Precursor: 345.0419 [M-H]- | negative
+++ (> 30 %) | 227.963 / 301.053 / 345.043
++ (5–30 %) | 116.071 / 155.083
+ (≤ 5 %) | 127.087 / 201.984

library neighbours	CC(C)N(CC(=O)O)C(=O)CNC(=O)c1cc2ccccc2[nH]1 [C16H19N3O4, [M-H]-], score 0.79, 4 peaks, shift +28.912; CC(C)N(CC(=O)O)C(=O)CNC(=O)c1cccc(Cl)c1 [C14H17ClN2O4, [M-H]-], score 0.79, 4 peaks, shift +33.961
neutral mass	346.0487
formula	C14H16Cl2N2O4
fragments	301.053 C13H15Cl2N2O2-, 227.963 C9H4Cl2NO2-, 201.984 C8H6Cl2NO-, 155.083 C7H11N2O2-, 116.071 C5H10NO2-
smiles	CC(C)C(NC(=O)CNC(=O)c1ccc(Cl)c(Cl)c1)C(=O)O
instrument	Bruker timsTOF Pro 2
collision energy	20 eV
ccs	179.2
